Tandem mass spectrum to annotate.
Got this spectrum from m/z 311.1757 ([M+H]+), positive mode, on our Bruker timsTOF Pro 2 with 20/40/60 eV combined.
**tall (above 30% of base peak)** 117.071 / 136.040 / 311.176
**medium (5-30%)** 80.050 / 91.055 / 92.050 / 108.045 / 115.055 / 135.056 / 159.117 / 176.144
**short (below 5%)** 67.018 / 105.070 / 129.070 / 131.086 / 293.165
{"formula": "C19H22N2O2", "name": "2-methyl-5-(1-propyl-1,2,3,4-tetrahydroisoquinoline-2-carbonyl)-1,4-dihydropyridin-4-one", "smiles": "CCCC1c2ccccc2CCN1C(=O)c1c[nH]c(C)cc1=O"}
